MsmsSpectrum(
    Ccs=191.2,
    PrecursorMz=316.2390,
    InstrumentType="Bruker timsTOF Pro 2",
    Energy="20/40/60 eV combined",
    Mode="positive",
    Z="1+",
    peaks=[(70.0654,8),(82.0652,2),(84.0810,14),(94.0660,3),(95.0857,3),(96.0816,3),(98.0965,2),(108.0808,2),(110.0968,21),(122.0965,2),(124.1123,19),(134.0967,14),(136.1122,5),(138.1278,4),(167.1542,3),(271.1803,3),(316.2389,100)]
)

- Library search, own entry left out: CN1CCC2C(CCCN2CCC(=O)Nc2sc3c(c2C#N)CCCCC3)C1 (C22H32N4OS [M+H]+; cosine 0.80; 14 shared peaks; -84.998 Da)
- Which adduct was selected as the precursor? [M+H]+
- From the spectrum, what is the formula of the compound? C19H29N3O
- Connectivity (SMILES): CCc1cccc(NC(=O)CN2CCC3C(CCCN3C)C2)c1
